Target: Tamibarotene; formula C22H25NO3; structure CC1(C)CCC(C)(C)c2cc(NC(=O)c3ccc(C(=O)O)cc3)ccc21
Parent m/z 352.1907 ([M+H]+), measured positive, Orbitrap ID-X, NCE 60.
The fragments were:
| m/z | rel. int. | ion |
|---|---|---|
| 55.0543 | 4 | C4H7+ |
| 65.0387 | 4 |  |
| 69.0699 | 10 | C5H9+ |
| 95.0493 | 3 | C6H7O+ |
| 107.0494 | 6 | C7H7O+ |
| 121.0287 | 3 | C7H5O2+ |
| 121.0651 | 2 |  |
| 132.0448 | 3 | C8H6NO+ |
| 135.0809 | 4 |  |
| 139.0395 | 5 |  |
| 149.0238 | 100 | C8H5O3+ |
